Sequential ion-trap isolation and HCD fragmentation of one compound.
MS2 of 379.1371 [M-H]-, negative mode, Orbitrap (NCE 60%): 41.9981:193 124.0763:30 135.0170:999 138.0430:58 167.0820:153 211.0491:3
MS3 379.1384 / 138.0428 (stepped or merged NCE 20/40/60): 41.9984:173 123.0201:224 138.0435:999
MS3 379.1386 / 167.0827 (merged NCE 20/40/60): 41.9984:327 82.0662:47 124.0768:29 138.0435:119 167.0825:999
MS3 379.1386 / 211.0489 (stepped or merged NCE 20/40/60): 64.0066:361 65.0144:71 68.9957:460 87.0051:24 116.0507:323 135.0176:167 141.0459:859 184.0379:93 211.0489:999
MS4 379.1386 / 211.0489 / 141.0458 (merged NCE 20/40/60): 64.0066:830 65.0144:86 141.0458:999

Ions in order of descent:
C18H18F3N4O2-, minus C12H12F3N2 gives C6H6N2O2-
C18H18F3N4O2-, minus C10H7F3N2 gives C8H11N2O2-
C18H18F3N4O2-, minus C8H12N2O2 gives C10H6F3N2-, minus CHF3 gives C9H5N2-
Formula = C18H19F3N4O2
Smiles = CNC(=O)C1(NC(=O)c2cccc(-n3nccc3C(F)(F)F)c2)CCCC1
